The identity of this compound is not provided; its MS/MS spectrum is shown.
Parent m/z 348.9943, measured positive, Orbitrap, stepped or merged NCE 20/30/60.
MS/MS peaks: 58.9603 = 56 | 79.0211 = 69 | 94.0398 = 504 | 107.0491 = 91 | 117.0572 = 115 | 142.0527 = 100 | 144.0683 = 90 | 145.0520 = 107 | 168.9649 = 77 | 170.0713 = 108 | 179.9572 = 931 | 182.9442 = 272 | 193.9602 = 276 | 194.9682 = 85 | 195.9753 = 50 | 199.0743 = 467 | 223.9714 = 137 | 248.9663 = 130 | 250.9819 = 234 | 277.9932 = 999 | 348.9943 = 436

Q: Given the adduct [M+H]+, what is the neutral mass? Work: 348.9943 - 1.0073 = 347.9870 Da.
Elemental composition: C13H9BrN4O3, +3.5 ppm, RDBE 11.
Major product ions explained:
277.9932 C11H9BrN3O+, loss of C2HNO2
250.9819 C10H8BrN2O+, loss of C3H2N2O2
248.9663 C10H6BrN2O+, loss of C3H4N2O2
223.9714 C9H7BrNO+, loss of C4H3N3O2
199.0743 C11H9N3O+, loss of C2HBrNO2
193.9602 C8H5BrN+, loss of C5H5N3O3
170.0713 C10H8N3+, loss of C3H2BrNO3
117.0572 C8H7N+, loss of C5H3BrN3O3
94.0398 C4H4N3+, loss of C9H6BrNO3
Fragmentation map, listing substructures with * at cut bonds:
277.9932 *CN(*)N=Cc1ncc(-c2ccc(Br)cc2)o1
250.9819 *N=Cc1ncc(-c2ccc(Br)cc2)o1
248.9663 *N=Cc1ncc(-c2ccc(Br)cc2)o1
223.9714 *c1ncc(-c2ccc(Br)cc2)o1
Top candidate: Azumolene, C13H9BrN4O3, SMILES c1nc(C=NN2CC(=O)NC2=O)oc1-c1ccc(Br)cc1
Some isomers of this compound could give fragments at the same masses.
